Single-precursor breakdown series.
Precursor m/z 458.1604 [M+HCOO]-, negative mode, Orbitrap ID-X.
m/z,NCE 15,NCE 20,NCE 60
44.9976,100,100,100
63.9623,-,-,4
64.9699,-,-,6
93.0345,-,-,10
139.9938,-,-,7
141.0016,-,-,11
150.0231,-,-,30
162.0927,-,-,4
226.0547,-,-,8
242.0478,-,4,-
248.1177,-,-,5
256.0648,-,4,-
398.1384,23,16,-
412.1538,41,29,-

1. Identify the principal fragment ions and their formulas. 412.1538 C18H26N3O6S-; 398.1384 C17H24N3O6S-; 150.0231 C4H8NO3S-; 141.0016 C6H5O2S-
2. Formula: C18H27N3O6S
3. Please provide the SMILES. COc1ccc(S(=O)(=O)N2CCOCC2)cc1C(=O)NCCN1CCOCC1
